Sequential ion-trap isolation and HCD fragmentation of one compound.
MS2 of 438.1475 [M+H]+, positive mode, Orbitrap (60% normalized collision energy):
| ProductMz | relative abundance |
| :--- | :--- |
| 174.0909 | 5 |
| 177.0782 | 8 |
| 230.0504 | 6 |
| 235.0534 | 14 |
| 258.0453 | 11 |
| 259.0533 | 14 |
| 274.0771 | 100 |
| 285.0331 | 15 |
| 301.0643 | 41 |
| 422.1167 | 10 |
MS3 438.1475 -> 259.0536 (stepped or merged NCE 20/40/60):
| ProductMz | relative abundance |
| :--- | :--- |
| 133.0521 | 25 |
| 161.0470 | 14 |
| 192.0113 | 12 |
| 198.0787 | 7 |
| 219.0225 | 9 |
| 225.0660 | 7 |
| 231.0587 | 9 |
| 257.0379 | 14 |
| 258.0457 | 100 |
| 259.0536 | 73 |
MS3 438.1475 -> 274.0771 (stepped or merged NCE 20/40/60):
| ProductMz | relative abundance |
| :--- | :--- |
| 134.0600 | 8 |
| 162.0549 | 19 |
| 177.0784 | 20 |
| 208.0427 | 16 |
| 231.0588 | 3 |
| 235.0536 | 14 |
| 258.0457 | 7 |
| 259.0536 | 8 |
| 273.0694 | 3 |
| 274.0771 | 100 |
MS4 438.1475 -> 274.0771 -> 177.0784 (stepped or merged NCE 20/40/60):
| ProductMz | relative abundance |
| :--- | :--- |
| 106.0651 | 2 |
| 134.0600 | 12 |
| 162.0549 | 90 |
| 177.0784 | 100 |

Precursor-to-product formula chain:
C23H24N3O4S+ -(C10H13NO2)-> C13H11N2O2S+
C23H24N3O4S+ -(C9H10NO2)-> C14H14N2O2S+ -(C4H3NS)-> C10H11NO2+
1. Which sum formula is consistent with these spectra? C23H23N3O4S
2. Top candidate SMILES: CCOc1ccccc1NC(=O)Cc1csc2nc(-c3ccc(OC)c(OC)c3)cn12
3. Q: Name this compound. 2-[6-(3,4-DIMETHOXYPHENYL)IMIDAZO[2,1-B][1,3]THIAZOL-3-YL]-N-(2-ETHOXYPHENYL)ACETAMIDE
